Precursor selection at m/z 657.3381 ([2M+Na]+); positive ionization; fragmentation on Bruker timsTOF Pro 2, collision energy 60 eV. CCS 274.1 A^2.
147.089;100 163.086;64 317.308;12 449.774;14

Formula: C17H23N3O3
Smiles: CCOc1ccccc1CNC(=O)NCc1cc(C(C)C)no1
